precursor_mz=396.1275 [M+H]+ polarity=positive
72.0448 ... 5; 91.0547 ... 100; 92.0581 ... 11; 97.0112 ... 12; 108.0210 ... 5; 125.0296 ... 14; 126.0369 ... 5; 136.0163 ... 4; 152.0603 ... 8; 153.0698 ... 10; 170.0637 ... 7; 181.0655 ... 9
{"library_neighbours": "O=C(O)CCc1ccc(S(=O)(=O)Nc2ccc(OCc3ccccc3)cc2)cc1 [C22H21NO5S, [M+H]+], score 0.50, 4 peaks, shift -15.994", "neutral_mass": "395.1191", "candidate_formulas": "C14H25F4NO3S2 (-2.5 ppm), C22H21NO4S (+2.8 ppm), C17H21F4NO3S (+6.1 ppm), C15H13F4N9 (-7.0 ppm); 147 CHNOPSFCl formulas within 10 ppm", "formula": "C22H21NO4S", "precursor_ion": "C22H22NO4S+", "smiles": "O=C(c1cc(OCc2ccccc2)ccc1O)N1CCOC(c2ccsc2)C1", "instrument": "Bruker timsTOF Pro 2", "collision_energy": "60 eV", "ccs": "194.2"}
